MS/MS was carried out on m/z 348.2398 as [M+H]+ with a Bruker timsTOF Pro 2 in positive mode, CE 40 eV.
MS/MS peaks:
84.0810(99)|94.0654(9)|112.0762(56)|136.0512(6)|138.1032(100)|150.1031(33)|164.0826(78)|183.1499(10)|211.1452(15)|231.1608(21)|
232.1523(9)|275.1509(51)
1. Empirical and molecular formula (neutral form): C18H29N5O2
2. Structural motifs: amide; urea; piperidine; pyrazole
3. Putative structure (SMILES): Cc1c(C2CC2)n[nH]c1NC(=O)C1CCCN(C(=O)NCC(C)C)C1
4. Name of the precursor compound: N3-(3-cyclopropyl-4-methyl-1H-pyrazol-5-yl)-N1-(2-methylpropyl)piperidine-1,3-dicarboxamide
